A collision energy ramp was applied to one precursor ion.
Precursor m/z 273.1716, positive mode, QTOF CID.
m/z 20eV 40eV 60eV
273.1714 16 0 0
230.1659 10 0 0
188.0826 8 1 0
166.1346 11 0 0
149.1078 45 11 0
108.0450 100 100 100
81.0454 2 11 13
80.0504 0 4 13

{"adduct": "[M+H]+", "formula": "C15H20N4O", "smiles": "Cc1[nH]ccc1C(=O)NCc1ccn(C2CCCC2)n1", "name": "N-[(1-cyclopentyl-1H-pyrazol-3-yl)methyl]-2-methyl-1H-pyrrole-3-carboxamide"}
